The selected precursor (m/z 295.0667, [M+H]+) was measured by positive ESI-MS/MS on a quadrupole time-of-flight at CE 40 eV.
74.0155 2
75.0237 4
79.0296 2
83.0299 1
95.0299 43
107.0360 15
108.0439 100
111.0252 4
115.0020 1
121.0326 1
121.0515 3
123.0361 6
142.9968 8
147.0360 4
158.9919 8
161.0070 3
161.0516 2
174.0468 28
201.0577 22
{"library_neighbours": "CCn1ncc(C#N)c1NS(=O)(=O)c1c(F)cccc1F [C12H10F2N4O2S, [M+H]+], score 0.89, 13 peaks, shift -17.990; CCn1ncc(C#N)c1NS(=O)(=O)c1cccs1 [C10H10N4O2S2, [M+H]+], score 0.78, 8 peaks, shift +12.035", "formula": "C12H11FN4O2S", "fragments": "158.9919 C6H4FO2S+; 142.9968 C6H4FOS+; 95.0299 C6H4F+", "groups": "nitrile; sulfonamide; benzene ring; pyrazole; aryl fluoride", "smiles": "CCn1ncc(C#N)c1NS(=O)(=O)c1ccccc1F"}
